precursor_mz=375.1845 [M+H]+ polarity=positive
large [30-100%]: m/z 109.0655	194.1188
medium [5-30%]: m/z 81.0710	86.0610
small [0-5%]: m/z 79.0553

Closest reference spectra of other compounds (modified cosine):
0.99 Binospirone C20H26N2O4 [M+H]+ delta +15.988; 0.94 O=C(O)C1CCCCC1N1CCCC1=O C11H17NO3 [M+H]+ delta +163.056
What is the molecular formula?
C21H27ClN2O2
Any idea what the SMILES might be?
C1CCCC(N2CCCC2=O)C1C(=O)N1CC(Cc2ccccc2Cl)C1
Which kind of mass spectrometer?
Bruker timsTOF Pro 2
Collision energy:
40 eV
Collision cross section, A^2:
187.2
